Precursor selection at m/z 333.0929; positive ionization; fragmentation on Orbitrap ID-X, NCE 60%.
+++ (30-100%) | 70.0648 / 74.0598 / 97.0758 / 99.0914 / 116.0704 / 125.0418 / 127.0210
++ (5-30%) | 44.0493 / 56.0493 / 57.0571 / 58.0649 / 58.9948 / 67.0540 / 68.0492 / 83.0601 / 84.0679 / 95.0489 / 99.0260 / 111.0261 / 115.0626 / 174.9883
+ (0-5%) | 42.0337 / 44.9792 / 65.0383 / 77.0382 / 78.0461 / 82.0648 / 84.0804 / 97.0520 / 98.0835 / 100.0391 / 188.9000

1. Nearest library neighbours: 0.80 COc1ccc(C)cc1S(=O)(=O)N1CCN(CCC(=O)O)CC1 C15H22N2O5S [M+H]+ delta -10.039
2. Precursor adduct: [M+H]+
3. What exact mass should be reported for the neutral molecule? 332.0864
4. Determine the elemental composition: C13H20N2O4S2
5. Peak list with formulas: 116.0704 C5H10NO2+; 99.0914 C5H11N2+; 70.0648 C4H8N+
6. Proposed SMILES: c1(S(=O)(=O)N2CCN(CCC(=O)O)CC2)sc(C)cc1C
